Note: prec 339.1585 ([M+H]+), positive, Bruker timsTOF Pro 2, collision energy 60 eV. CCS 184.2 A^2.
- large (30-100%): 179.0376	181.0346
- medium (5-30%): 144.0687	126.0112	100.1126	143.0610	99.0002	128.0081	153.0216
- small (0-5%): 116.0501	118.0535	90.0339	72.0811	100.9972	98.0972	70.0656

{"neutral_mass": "338.1510", "formula": "C16H23ClN4O2", "smiles": "CCN(CC(C)(C)O)C(=O)NC(C)c1nc2cc(Cl)ccc2[nH]1", "name": "1-[1-(5-chloro-1H-1,3-benzodiazol-2-yl)ethyl]-3-ethyl-3-(2-hydroxy-2-methylpropyl)urea"}
